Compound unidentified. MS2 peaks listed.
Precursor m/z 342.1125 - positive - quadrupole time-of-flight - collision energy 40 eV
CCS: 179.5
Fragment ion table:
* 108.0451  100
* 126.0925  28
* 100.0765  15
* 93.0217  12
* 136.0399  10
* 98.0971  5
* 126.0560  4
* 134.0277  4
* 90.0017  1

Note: [M+H]+ assumed; M = 342.1125 - 1.0073 = 341.1052 Da.
formula_candidates=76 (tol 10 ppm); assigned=C14H19N3O5S; error=+2.0 ppm; rdbe=7
How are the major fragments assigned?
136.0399 C7H6NO2+, loss of C7H14N2O3S
134.0277 C4H8NO2S+, loss of C10H12N2O3
108.0451 C6H6NO+, loss of C8H14N2O4S
93.0217 C5H3NO+, loss of C9H17N2O4S
Confirmed: COc1cccc(C(=O)N2CC(S(=O)(=O)N3CCOCC3)C2)n1 (C14H19N3O5S).
